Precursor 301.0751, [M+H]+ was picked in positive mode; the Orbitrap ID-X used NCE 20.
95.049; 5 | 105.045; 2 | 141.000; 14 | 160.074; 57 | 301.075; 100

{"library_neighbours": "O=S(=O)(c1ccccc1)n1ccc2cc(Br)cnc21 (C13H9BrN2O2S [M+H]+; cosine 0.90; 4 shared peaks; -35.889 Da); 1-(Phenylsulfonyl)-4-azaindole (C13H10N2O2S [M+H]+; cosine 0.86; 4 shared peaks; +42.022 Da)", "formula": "C14H12N4O2S", "smiles": "Nc1nc(-c2ccccc2)nn1S(=O)(=O)c1ccccc1"}
